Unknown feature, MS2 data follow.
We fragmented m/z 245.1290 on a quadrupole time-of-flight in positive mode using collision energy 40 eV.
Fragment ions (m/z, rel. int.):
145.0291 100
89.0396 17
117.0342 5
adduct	[M+H]+
formula	C14H16N2O2
smiles	C(=O)(c1coc2ccccc12)N1CCNC(C)C1
